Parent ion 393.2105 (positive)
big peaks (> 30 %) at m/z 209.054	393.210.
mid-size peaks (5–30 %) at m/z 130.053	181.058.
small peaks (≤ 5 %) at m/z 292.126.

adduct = [M+H]+
formula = C20H26F2N4O2
fragments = 209.054 C10H7F2N2O+; 181.058 C9H7F2N2+; 130.053 C8H6N2+
smiles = CC1CN(C2CCN(C(=O)c3ccc4c(c3)nc(C(F)F)n4C)CC2)CCO1
instrument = Bruker timsTOF Pro 2
collision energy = stepped 20/40/60 eV
ccs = 193.2
